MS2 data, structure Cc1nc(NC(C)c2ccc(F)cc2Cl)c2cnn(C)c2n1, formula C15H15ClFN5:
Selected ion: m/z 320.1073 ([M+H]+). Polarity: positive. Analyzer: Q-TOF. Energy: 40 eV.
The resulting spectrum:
strong (>30%): 147.0671 157.0222 164.0938
medium (5-30%): 101.0393 102.0463 121.0454 123.0665 137.0158
weak (<5%): 122.0721
